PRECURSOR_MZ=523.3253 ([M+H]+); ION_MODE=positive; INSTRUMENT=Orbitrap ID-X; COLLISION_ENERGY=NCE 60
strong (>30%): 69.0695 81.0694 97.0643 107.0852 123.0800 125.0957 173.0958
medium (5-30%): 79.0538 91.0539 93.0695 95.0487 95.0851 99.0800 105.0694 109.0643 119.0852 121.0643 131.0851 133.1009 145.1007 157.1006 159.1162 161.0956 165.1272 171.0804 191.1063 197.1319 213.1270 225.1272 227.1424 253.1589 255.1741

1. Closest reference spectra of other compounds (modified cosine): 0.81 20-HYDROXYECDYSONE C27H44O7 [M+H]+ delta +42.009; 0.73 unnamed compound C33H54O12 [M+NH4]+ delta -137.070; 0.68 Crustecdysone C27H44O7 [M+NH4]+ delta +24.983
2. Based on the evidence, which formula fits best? C29H46O8
3. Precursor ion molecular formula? C29H47O8+
4. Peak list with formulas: 173.0958 C12H13O+, 125.0957 C8H13O+, 123.0800 C8H11O+, 107.0852 C8H11+, 97.0643 C6H9O+, 93.0695 C7H9+, 81.0694 C6H9+, 69.0695 C5H9+
5. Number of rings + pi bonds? 7
6. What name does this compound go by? 3-O-Acetyl-20-hydroxyecdysone
7. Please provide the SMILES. CC(=O)OC1CC2C(=O)C=C3C(CCC4(C)C(C(C)(O)C(O)CCC(C)(C)O)CCC34O)C2(C)CC1O
8. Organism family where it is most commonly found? Asteraceae
